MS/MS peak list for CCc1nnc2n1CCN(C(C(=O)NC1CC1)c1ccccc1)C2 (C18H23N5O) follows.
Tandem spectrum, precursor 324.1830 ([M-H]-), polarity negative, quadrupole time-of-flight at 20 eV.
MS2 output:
95.0473 39
110.0730 999 C5H8N3-
158.0609 50 C10H8NO-
174.0926 43 C11H12NO-
213.1144 136 C12H13N4-
241.1472 503 C14H17N4-
324.1840 52 C18H22N5O-
